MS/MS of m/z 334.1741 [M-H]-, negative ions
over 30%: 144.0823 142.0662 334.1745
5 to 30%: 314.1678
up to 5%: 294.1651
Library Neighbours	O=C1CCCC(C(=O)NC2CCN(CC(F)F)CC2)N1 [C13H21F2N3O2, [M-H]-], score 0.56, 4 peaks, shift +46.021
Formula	C18H23F2N3O
Fragments	314.1678 C18H21FN3O-, 144.0823 C10H10N-, 142.0662 C10H8N-
Smiles	Cc1ccc2c(CC(=O)NC3CCN(CC(F)F)CC3)c[nH]c2c1
Name	N-[1-(2,2-difluoroethyl)piperidin-4-yl]-2-(6-methyl-1H-indol-3-yl)acetamide
Instrument	Bruker timsTOF Pro 2
Collision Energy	40 eV
Ccs	175.1
